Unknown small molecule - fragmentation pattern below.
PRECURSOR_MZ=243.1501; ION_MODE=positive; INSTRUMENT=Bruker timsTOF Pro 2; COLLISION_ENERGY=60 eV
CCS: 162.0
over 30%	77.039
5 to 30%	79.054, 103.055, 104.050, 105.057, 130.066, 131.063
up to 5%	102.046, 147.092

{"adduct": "[M+H]+", "neutral_mass": "242.1419", "precursor_ion": "C15H19N2O+", "fragments": "104.050 C7H6N+, 79.054 C6H7+, 77.039 C6H5+", "diagnostic_ions": "77.039 = phenyl", "formula": "C15H18N2O", "rdbe": "8", "groups": "alcohol; secondary amine; nitrile; benzene ring", "smiles": "C1=CC(CO)CC1NC(C)c1cccc(C#N)c1"}
